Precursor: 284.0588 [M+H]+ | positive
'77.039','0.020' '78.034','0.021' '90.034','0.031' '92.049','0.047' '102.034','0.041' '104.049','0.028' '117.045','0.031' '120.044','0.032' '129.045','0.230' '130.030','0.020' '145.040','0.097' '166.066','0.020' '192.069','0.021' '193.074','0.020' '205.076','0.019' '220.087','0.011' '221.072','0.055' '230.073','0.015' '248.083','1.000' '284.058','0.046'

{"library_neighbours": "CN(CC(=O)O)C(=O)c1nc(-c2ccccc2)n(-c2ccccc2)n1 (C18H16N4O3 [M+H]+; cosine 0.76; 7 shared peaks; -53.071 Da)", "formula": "C15H10ClN3O", "smiles": "O=c1[nH]c(C(Cl)=Cc2cccnc2)nc2ccccc12", "instrument": "Bruker timsTOF Pro 2", "collision_energy": "stepped 20/40/60 eV", "ccs": "171.8"}
